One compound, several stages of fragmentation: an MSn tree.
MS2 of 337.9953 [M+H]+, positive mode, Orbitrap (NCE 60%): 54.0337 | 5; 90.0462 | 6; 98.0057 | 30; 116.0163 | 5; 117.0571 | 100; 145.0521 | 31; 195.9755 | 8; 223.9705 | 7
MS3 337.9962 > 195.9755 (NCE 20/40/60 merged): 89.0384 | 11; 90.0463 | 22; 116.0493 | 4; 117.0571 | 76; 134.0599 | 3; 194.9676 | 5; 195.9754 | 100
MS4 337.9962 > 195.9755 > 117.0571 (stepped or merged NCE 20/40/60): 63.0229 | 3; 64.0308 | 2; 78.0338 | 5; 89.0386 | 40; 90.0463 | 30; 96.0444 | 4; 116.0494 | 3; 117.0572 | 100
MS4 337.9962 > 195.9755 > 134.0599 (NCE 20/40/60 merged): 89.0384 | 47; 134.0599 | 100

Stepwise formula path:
C13H13BrN3OS+ -(C5H6N2OS)-> C8H7BrN+ -(Br)-> C8H7N+
- What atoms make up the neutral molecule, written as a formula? C13H12BrN3OS
- Write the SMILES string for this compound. c1c(Br)cnc(C2CC2)c1C(=O)NCc1nccs1
